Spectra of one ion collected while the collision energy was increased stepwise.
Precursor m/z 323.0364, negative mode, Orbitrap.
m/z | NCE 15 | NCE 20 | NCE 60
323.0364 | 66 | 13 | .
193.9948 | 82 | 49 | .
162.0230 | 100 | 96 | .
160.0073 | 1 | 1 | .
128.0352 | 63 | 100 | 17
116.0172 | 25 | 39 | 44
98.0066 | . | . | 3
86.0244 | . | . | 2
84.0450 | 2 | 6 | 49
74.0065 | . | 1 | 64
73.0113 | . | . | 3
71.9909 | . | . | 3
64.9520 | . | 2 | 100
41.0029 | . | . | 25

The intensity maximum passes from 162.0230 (C5H8NO3S-) at low energy to 64.9520 (HS2-) at high energy.
adduct: [M-H]-
fragments: 193.9948 C5H8NO3S2-; 162.0230 C5H8NO3S-; 128.0352 C5H6NO3-; 116.0172 C4H6NOS-; 84.0450 C4H6NO-; 74.0065 C2H4NS-; 64.9520 HS2-; 41.0029 C2HO-
formula: C10H16N2O6S2
smiles: CC(=O)NC(CSSCC(NC(C)=O)C(=O)O)C(=O)O
name: N,N'-Diacetyl-L-cystine
